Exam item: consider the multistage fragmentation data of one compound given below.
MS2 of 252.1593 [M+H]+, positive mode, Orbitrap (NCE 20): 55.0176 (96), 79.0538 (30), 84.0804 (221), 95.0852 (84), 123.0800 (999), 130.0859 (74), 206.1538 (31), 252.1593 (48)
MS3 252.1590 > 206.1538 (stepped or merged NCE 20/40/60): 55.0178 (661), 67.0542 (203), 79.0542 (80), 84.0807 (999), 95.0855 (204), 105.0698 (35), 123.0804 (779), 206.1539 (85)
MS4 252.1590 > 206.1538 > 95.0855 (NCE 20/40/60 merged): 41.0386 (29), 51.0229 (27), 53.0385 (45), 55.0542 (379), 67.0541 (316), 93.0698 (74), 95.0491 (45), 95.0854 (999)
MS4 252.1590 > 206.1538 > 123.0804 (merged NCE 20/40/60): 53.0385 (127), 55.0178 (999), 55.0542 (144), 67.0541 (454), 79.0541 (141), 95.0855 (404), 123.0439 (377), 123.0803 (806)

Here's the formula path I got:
C14H22NO3+ -(CH2O2)-> C13H20NO+ -(C6H9NO)-> C7H11+
C14H22NO3+ -(CH2O2)-> C13H20NO+ -(C5H9N)-> C8H11O+
1. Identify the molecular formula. C14H21NO3
2. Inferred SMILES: O=C(NC1(C(=O)O)CCCC1)C1CC12CCCC2
